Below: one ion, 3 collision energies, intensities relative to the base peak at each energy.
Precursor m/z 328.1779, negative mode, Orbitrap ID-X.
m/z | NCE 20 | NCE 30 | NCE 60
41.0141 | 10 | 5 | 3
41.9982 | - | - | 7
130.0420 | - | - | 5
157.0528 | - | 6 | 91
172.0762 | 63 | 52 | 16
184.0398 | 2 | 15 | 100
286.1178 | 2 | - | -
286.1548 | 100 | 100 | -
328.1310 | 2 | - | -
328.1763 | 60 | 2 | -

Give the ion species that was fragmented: [M-H]-. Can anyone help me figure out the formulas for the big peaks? 184.0398 C11H6NO2-; 172.0762 C11H10NO-. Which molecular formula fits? C17H23N5O2. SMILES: COc1cc(NC(=O)C(N)CCCN=C(N)N)cc2ccccc12. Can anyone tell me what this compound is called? H-Arg-4MbetaNA.
